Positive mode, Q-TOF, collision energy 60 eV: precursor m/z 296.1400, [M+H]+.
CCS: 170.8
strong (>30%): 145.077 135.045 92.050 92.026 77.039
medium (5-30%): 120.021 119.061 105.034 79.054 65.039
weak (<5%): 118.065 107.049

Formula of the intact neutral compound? C17H17N3O2. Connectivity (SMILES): COc1ccccc1C(=O)NC(C)c1nc2ccccc2[nH]1.
